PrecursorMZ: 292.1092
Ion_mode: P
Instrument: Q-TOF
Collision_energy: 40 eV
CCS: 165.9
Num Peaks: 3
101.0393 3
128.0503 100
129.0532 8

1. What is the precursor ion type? [M+H]+
2. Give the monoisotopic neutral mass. 291.1008
3. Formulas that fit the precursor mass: C17H13N3O2 (+3.9 ppm), C11H21ClF3NS (-5.5 ppm), C10H10FN9O (+9.2 ppm); 36 CHNOPSFCl formulas within 10 ppm
4. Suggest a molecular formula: C17H13N3O2
5. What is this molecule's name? N-(3-carbamoylphenyl)isoquinoline-1-carboxamide
6. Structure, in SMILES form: NC(=O)c1cccc(NC(=O)c2nccc3ccccc23)c1
